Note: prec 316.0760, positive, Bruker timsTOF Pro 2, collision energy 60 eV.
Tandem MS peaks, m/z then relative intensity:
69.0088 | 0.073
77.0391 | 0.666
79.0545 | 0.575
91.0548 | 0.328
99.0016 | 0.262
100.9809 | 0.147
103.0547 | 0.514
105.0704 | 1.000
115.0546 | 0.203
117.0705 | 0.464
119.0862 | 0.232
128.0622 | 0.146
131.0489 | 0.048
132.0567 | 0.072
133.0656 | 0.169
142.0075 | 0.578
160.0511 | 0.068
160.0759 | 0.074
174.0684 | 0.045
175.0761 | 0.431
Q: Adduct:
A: [M+H]+
Q: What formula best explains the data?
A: C15H13N3O3S
Q: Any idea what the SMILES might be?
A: Cc1cc(C)c2c(=O)cc(C(=O)Nc3nnc(C)s3)oc2c1
